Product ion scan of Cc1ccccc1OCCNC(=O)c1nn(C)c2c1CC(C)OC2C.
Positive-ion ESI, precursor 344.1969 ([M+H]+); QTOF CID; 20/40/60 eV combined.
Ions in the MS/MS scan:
faint (up to 5%): 326.1875 | moderate (5 to 30%): 148.0879; 192.1144; 344.1976 | intense (over 30%): 149.0718; 193.0985; 236.1404
Collision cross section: 188.2
